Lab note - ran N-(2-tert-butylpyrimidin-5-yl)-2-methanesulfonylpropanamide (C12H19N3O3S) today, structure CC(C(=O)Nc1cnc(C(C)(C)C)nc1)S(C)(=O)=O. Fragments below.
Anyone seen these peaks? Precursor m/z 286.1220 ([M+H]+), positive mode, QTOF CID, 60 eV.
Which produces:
m/z:
68.050 80.051 81.046 81.059 82.066 95.061 97.041 109.040 109.077 123.056 123.092 124.064 136.088 150.103 176.083 206.129
Height:
6 45 12 5 47 100 18 8 35 29 5 15 67 17 5 6
annotation:
- - [C4H5N2+] - - - - - - - [C7H11N2+] - [C7H10N3+] [C8H12N3+] [C9H10N3O+] [C11H16N3O+]
Ion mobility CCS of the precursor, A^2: 169.8
